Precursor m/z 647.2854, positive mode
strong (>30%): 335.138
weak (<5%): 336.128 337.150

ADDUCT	[2M+Na]+
FORMULA	C18H20N2O3
FRAGMENTS	335.138 C18H20N2NaO3+
RDBE	10
INSTRUMENT	Bruker timsTOF Pro 2
COLLISION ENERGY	40 eV
CCS	260.6
